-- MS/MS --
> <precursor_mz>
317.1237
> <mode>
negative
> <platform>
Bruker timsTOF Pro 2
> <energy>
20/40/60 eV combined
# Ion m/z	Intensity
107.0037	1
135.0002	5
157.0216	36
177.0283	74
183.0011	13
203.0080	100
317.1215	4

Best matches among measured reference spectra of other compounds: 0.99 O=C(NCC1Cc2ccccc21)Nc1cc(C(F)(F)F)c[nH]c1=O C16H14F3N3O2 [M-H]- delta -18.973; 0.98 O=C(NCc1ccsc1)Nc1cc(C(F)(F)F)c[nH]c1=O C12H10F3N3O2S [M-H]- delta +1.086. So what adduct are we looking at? [M-H]-. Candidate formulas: C13H17F3N4O2 (+1.9 ppm), C15H23FO4S (+2.7 ppm), C12H22ClF3N2O2 (-3.8 ppm); 46 CHNOPSFCl formulas within 10 ppm. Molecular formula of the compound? C13H17F3N4O2. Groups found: tertiary amine, urea, pyridine, piperidine, trifluoromethyl. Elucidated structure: CN1CCCC(NC(=O)Nc2cc(C(F)(F)F)c[nH]c2=O)C1.
